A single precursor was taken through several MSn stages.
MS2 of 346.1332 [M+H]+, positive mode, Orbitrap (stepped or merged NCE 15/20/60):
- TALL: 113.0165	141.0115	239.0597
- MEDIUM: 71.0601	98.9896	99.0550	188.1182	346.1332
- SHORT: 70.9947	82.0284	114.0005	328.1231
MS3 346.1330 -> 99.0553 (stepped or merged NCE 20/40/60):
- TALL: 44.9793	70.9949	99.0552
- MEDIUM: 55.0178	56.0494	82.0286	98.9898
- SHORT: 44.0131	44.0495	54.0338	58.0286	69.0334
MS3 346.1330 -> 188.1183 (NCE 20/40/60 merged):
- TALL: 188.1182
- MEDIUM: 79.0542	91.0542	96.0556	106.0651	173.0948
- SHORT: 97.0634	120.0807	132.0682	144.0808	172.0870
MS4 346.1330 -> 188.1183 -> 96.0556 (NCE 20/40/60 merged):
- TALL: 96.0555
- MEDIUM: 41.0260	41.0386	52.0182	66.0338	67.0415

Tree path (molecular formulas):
C16H20N5O2S+ -(C12H13N3OS)-> C4H7N2O+
C16H20N5O2S+ -(C5H6N2O2S)-> C11H14N3+ -(C7H8)-> C4H6N3+
Question: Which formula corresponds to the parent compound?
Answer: C16H19N5O2S
Question: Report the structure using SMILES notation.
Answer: CC(CC(=O)Nc1ccccc1C)=NNC(=O)Cc1csc(N)n1
Question: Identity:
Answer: (3E)-3-{2-[(2-amino-1,3-thiazol-4-yl)acetyl]hydrazinylidene}-N-(2-methylphenyl)butanamide
